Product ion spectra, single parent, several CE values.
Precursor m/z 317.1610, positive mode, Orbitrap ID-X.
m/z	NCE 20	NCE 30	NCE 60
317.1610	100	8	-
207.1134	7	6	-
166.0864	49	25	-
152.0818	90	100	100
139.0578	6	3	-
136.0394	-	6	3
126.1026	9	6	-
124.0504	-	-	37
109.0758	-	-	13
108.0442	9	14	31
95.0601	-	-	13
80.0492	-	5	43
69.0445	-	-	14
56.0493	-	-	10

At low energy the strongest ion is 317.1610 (C16H21N4O3+), but at high energy 152.0818 (C7H10N3O+) outgrows it.
1. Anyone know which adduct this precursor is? [M+H]+
2. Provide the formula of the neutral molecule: C16H20N4O3
3. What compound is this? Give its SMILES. CCc1nn(C)cc1NC(=O)Nc1ccc2c(c1)OC(C)(C)O2
